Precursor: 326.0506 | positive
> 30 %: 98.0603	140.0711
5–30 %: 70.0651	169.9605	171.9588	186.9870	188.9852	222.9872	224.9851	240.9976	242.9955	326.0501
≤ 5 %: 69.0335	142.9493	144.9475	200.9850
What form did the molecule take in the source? [M+H]+. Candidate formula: C13H16BrN3O2. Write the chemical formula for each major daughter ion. 240.9976 C9H10BrN2O+, 169.9605 C6H5BrN+, 140.0711 C7H10NO2+, 98.0603 C5H8NO+, 70.0651 C4H8N+. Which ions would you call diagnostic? 70.0651 = pyrrolinium (proline/pyrrolidine immonium). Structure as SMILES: C1CCN(CCC(=O)Nc2ccc(Br)c(C)n2)C1=O. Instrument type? Bruker timsTOF Pro 2. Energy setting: 20/40/60 eV combined. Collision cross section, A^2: 162.6.
